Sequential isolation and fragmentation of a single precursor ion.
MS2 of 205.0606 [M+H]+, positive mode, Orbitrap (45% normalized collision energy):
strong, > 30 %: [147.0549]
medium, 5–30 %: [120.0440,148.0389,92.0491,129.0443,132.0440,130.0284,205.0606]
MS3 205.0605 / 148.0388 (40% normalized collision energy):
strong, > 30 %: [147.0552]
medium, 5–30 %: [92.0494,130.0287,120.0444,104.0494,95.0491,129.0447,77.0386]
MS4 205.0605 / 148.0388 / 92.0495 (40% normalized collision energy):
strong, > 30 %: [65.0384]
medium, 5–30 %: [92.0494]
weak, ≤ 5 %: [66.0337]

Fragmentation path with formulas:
C10H9N2O3+, minus C2H3NO gives C8H6NO2+, minus C2O2 gives C6H6N+
formula: C10H8N2O3
class: Organoheterocyclic compounds > Diazanaphthalenes
smiles: O=C(O)Cn1cnc2ccccc2c1=O
